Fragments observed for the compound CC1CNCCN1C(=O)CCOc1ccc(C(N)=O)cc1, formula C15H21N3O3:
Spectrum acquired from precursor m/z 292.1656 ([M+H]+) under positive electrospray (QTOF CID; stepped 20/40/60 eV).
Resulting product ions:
77.0393 / 0.03
84.0812 / 0.06
98.0605 / 0.02
99.0923 / 0.03
101.1079 / 0.19
103.0184 / 0.05
107.0498 / 0.06
121.0290 / 0.02
127.0871 / 0.07
149.0604 / 0.05
155.1187 / 1.00
235.1085 / 0.03
275.1395 / 0.43
292.1661 / 0.26
CCS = 159.9
